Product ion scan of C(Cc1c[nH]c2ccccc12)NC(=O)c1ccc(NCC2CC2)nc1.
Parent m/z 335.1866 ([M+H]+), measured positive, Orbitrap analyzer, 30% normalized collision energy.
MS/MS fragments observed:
55.054,11 121.040,73 133.040,2 144.081,15 149.107,2 156.081,3 175.087,100 192.113,2 198.128,3 204.113,8 281.140,3 335.187,16
